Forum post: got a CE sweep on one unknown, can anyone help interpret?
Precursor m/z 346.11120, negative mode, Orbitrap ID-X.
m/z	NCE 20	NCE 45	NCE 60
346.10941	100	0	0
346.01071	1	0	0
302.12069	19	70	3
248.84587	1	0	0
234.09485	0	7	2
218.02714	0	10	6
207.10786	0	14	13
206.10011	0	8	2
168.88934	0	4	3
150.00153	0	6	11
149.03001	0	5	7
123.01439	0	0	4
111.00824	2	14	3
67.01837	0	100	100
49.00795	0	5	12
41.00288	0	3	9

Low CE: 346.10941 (C18H20NO4S-) most intense. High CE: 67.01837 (C4H3O-) most intense.
Identify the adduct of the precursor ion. [M-H]-. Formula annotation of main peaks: 302.12069 C17H20NO2S-, 218.02714 C11H8NO2S-, 150.00153 C7H4NOS-, 67.01837 C4H3O-, 49.00795 C4H-. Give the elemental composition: C18H21NO4S. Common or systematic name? CaCCinh-A01. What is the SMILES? CC(C)(C)C1CCc2c(sc(NC(=O)c3ccco3)c2C(=O)O)C1.
